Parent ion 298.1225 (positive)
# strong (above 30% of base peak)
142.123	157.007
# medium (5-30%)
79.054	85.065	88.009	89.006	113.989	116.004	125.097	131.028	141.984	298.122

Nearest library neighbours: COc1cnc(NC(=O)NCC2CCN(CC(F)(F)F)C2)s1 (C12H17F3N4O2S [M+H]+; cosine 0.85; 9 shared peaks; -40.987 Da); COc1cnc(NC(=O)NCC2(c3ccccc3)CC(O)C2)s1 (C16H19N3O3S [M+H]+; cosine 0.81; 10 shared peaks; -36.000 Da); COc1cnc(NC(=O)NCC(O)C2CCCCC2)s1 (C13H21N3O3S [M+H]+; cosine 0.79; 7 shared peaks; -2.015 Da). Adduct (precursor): [M+H]+. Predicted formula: C13H19N3O3S. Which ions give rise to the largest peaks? 157.007 C5H5N2O2S+; 142.123 C8H16NO+; 141.984 C4H2N2O2S+; 131.028 C4H7N2OS+; 113.989 C3H2N2OS+. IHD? 6. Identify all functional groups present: methoxy; urea; thiazole. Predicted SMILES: COc1cnc(NC(=O)NC2(C3CCCCO3)CC2)s1. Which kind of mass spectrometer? Bruker timsTOF Pro 2. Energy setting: stepped 20/40/60 eV. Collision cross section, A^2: 165.7.
